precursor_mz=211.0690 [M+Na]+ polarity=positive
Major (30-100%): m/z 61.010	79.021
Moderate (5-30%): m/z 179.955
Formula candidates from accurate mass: C7H12N2O4 (+0.4 ppm). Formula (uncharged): C7H12N2O4. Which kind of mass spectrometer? Orbitrap ID-X. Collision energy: 30% (normalized).
